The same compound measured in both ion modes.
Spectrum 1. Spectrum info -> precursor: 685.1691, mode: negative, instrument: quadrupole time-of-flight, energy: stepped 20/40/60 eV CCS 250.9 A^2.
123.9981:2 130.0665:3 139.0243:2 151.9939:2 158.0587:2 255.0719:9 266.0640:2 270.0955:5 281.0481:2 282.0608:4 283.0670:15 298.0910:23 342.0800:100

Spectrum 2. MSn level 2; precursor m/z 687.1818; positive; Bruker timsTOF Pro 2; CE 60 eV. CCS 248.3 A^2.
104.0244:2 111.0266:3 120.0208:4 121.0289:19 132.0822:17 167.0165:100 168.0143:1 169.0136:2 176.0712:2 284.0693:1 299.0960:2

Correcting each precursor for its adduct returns 343.0882 from 685.1691 as [2M-H]-, 343.0873 from 687.1818 as [2M+H]+.
FORMULA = C18H17NO4S
FRAGMENTS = from the [2M+H]+ precursor, 167.0165 C8H7O2S+, 132.0822 C9H10N+, 111.0266 C6H7S+
SMILES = CS(=O)c1ccc(C(=O)N2Cc3ccccc3CC2C(=O)O)cc1
NAME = 2-(4-methanesulfinylbenzoyl)-1,2,3,4-tetrahydroisoquinoline-3-carboxylic acid
